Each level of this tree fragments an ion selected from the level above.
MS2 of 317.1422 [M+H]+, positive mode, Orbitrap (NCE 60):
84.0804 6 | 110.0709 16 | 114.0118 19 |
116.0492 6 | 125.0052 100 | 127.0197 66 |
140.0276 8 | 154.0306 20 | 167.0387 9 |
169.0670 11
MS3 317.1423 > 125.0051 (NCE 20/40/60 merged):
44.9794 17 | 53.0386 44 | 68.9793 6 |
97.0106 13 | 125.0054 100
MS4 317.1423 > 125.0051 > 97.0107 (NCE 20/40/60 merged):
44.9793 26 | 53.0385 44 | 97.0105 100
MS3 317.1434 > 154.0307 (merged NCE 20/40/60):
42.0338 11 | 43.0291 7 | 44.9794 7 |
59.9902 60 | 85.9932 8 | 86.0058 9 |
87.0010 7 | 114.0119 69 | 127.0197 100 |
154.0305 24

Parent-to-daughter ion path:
C16H21N4OS+ -(C11H15O)-> C5H6N4S+
FORMULA: C16H20N4OS
SMILES: CCCCc1nnc2sc(COc3ccc(C)c(C)c3)nn12
